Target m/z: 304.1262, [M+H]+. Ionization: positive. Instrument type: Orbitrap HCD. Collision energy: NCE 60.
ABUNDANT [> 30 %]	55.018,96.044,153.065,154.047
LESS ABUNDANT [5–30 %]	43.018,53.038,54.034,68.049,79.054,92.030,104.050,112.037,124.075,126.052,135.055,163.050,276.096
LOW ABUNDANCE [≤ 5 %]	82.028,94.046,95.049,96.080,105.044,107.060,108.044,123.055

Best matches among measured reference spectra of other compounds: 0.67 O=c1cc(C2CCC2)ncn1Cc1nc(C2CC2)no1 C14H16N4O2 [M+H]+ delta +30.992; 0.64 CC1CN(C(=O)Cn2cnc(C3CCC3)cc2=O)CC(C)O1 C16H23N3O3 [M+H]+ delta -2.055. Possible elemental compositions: C13H16F3N3O2 (-1.8 ppm), C9H23FN3O3PS (+2.5 ppm), C14H20F2NO2P (-3.5 ppm), C8H19F2N5O3S (+4.1 ppm); 15 CHNOPSFCl formulas within 5 ppm. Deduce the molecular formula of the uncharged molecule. C13H16F3N3O2. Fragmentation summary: 154.047 C5H7F3NO+, 135.055 C7H7N2O+, 55.018 C3H3O+. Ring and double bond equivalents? 6. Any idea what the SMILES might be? CN(CC(F)(F)F)C(=O)Cn1cnc(C2CCC2)cc1=O.
